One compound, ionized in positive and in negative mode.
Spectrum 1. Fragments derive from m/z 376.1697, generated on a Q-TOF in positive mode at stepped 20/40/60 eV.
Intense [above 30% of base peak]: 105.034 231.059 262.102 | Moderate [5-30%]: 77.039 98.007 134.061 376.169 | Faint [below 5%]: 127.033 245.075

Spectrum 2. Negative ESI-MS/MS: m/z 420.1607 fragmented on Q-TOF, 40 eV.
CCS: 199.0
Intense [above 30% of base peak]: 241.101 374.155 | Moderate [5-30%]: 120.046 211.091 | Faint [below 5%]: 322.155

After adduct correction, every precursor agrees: 375.1624 from 376.1697 as [M+H]+; 375.1625 from 420.1607 as [M+HCOO]-.
- Molecular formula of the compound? C19H25N3O3S
- Which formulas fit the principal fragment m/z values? from the [M+H]+ precursor, 262.102 C13H16N3OS+; 231.059 C12H11N2OS+; 134.061 C8H8NO+; 105.034 C7H5O+; 77.039 C6H5+
- What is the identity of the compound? N-{[4-({[4-(hydroxymethyl)oxan-4-yl](methyl)amino}methyl)-1,3-thiazol-2-yl]methyl}benzamide
- Report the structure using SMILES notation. CN(Cc1csc(CNC(=O)c2ccccc2)n1)C1(CO)CCOCC1
